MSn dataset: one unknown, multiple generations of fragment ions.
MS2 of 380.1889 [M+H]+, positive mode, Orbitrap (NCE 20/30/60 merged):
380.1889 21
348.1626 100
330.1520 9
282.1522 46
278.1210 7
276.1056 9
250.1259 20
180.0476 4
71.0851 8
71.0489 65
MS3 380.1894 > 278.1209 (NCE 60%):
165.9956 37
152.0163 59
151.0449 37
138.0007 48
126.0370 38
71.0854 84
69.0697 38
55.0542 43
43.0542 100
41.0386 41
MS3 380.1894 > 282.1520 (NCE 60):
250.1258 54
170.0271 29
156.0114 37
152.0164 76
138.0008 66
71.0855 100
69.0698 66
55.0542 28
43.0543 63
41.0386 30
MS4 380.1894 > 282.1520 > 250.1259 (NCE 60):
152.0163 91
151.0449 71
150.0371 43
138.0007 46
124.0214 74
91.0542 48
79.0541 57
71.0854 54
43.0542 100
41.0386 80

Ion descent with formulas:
C20H30NO4S+ -(C5H10O2)-> C15H20NO2S+
C20H30NO4S+ -(C5H6O2)-> C15H24NO2S+ -(CH4O)-> C14H20NOS+
Question: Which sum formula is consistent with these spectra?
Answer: C20H29NO4S
Question: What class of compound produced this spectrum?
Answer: Thiophene carboxylic acids and derivatives
Question: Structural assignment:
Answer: CCC(C)(C)C1CCc2c(sc(NC(=O)C3CCCO3)c2C(=O)OC)C1
